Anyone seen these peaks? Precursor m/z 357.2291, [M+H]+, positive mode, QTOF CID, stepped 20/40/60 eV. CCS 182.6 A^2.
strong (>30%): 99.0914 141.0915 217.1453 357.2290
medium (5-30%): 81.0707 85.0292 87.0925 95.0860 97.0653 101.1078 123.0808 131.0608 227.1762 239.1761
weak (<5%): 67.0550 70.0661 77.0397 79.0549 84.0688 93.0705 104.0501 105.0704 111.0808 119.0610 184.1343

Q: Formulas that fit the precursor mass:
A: C12H30ClFN8O (+0.9 ppm), C20H28N4O2 (+1.7 ppm), C16H33FO7 (+2.2 ppm), C17H29F5N2 (-9.2 ppm); 36 CHNOPSFCl formulas within 10 ppm
Q: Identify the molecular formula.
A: C20H28N4O2
Q: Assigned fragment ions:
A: 239.1761 C13H23N2O2+, 217.1453 C12H17N4+, 141.0915 C8H13O2+, 131.0608 C8H7N2+, 123.0808 C8H11O+, 99.0914 C5H11N2+, 95.0860 C7H11+, 81.0707 C6H9+
Q: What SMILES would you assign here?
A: O=C(CCC1CCCCO1)N1CCN(Cc2nc3ccccc3[nH]2)CC1
